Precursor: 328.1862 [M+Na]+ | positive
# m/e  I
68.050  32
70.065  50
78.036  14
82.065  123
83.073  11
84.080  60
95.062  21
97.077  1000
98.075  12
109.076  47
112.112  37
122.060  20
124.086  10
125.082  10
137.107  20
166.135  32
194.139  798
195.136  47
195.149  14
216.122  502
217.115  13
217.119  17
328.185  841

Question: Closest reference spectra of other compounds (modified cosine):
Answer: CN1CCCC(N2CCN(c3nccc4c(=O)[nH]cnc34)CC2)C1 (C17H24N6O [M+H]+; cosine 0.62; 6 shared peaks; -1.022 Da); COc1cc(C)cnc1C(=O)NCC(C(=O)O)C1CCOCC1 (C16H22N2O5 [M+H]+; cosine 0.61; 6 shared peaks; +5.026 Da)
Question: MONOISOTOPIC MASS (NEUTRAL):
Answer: 305.1964
Question: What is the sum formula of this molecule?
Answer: C14H23N7O
Question: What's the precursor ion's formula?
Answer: C14H23N7NaO+
Question: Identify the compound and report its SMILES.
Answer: CCCn1nnnc1CN1CCCC1c1noc(C(C)C)n1
Question: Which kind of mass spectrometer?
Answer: Bruker timsTOF Pro 2
Question: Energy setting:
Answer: stepped 20/40/60 eV
Question: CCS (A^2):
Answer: 182.0
